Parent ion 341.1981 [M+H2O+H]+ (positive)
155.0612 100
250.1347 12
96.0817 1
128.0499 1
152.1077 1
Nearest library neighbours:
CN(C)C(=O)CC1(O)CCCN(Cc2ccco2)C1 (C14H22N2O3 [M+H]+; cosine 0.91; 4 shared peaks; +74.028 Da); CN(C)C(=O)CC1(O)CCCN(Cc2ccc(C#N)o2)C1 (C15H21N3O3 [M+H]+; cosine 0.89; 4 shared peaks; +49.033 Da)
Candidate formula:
C19H22N4O
Structure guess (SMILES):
c12cccc(C)c1c(CCNC(=O)NC(C)c1ccncc1)c[nH]2
Any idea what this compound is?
3-[2-(4-methyl-1H-indol-3-yl)ethyl]-1-[1-(pyridin-4-yl)ethyl]urea
MS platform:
Bruker timsTOF Pro 2
Energy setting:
40 eV
CCS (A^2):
181.8
